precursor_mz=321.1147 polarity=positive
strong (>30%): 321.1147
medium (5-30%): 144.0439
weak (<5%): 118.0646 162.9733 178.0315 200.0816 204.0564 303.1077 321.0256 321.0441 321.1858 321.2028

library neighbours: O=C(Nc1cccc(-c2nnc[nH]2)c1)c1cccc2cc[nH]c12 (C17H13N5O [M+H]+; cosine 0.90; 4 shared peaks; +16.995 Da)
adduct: [M+H]+
formula: C18H13FN4O
name: 3-cyano-N-[3-(2-fluorophenyl)-1H-pyrazol-4-yl]-2-methylbenzamide
smiles: Cc1c(C#N)cccc1C(=O)Nc1cn[nH]c1-c1ccccc1F
instrument: Orbitrap ID-X
collision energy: NCE 20%
